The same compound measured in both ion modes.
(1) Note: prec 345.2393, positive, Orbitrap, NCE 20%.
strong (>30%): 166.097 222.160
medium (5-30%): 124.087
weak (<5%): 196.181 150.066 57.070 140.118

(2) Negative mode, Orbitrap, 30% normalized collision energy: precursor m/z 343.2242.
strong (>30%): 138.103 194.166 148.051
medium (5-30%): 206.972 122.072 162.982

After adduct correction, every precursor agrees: 344.2320 from 345.2393 as [M+H]+, 344.2315 from 343.2242 as [M-H]-.
- Which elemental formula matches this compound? C18H28N6O
- Note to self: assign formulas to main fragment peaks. from the [M+H]+ precursor, 222.160 C12H20N3O+, 196.181 C11H22N3+, 166.097 C8H12N3O+, 124.087 C6H10N3+
- Elucidated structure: c1(CNC(=O)Nc2cc(C(C)(C)C)nn2C(C)(C)C)ccnc(C)n1
